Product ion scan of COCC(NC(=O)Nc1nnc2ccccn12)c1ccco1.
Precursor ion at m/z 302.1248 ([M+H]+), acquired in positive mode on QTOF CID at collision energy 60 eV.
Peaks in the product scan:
m/e;rel_int;Annotation
93.0456;100;C5H5N2+
135.0671;38;C6H7N4+
94.0531;36;C5H6N2+
161.0465;28;C7H5N4O+
108.0560;4;
95.0496;3;C6H7O+
81.0455;3;
105.0453;2;C6H5N2+
